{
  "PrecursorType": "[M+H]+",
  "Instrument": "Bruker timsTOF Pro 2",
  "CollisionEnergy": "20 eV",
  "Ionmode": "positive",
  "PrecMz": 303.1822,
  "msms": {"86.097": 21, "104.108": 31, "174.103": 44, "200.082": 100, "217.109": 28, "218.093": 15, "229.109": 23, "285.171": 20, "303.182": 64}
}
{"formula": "C16H22N4O2", "fragments": "285.171 C16H21N4O+; 229.109 C12H13N4O+; 217.109 C11H13N4O+; 200.082 C11H10N3O+; 174.103 C10H12N3+; 104.108 C5H14NO+; 86.097 C5H12N+", "smiles": "Cc1cn(-c2ccccc2)nc1NC(=O)NCC(O)C(C)C", "name": "3-(2-hydroxy-3-methylbutyl)-1-(4-methyl-1-phenyl-1H-pyrazol-3-yl)urea"}
